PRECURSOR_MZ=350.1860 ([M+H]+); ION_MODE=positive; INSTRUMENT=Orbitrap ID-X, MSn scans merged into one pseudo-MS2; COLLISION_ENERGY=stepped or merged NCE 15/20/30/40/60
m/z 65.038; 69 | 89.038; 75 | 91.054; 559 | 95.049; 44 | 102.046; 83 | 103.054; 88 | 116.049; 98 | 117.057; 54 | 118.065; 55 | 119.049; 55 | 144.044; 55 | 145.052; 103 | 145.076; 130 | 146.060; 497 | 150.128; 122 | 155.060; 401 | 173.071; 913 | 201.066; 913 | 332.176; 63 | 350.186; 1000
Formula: C21H23N3O2
Name: N-(4-butylphenyl)-2-(3-methyl-4-oxo-3,4-dihydrophthalazin-1-yl)acetamide
Smiles: CCCCc1ccc(NC(=O)Cc2nn(C)c(=O)c3ccccc23)cc1
